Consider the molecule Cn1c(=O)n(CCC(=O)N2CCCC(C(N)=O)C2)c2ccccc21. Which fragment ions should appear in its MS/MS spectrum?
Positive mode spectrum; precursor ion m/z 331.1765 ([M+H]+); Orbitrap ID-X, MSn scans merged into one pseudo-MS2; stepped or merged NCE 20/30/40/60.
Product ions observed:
331.177; 79 | 203.082; 896 | 192.102; 28 | 161.071; 999 | 149.071; 41 | 133.076; 320 | 118.053; 69 | 112.075; 30 | 92.049; 276 | 65.039; 275 | 55.018; 66
